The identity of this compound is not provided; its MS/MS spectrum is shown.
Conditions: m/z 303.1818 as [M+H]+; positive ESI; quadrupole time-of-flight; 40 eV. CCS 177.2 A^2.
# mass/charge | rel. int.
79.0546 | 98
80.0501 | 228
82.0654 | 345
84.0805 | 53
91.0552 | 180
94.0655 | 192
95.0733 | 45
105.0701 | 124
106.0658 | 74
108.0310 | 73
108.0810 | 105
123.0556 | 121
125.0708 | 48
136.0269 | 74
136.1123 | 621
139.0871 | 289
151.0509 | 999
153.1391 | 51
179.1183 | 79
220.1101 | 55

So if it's [M+H]+, the molecule itself is 303.1818 - 1.0073 = 302.1745 Da.
Accurate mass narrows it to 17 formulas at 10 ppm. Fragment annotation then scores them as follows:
C16H22N4O2 +0.8 ppm, 98%
C9H22N10S -1.5 ppm, 86%
C13H23FN4O3 -3.0 ppm, 70%
C14H27N2O3P -4.7 ppm, 70%
C9H19FN10O +5.9 ppm, 71%
Evidence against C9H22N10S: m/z 136.0269 is matched only by C6H4N2O2+ from C16H22N4O2.
Most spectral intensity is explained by C16H22N4O2; it sits at +0.8 ppm with RDBE 8.
Main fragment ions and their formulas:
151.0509 C7H7N2O2+, loss of C9H16N2
139.0871 C7H11N2O+, loss of C9H12N2O
136.1123 C9H14N+, loss of C7H9N3O2
94.0655 C6H8N+, loss of C10H15N3O2
91.0552 C7H7+, loss of C9H16N4O2
82.0654 C5H8N+, loss of C11H15N3O2
80.0501 C5H6N+, loss of C11H17N3O2
Substructure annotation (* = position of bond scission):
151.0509 *C(=O)Nc1ccc(OC)nc1
139.0871 *CN1CCC(NC(*)=O)CC1
136.1123 *C1CCN(CCC#C)CC1
With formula C16H22N4O2, the structure that explains the spectrum is n1cc(NC(=O)NC2CCN(CCC#C)CC2)ccc1OC.
